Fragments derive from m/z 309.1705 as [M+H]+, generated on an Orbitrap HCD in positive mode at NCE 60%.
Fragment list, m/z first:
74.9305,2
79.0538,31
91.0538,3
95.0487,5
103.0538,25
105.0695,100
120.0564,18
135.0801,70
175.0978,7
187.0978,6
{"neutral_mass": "308.1637", "precursor_ion": "C18H21N4O+", "fragments": "135.0801 C9H11O+; 105.0695 C8H9+; 79.0538 C6H7+", "diagnostic_ions": "91.0538 = benzyl/tropylium", "formula": "C18H20N4O", "rdbe": "11", "groups": "methoxy; aniline nitrogen; benzene ring; pyrazole", "smiles": "COc1cccc(CCNc2nccn3nc(C4CC4)cc23)c1", "name": "2-cyclopropyl-N-[2-(3-methoxyphenyl)ethyl]pyrazolo[1,5-a]pyrazin-4-amine"}
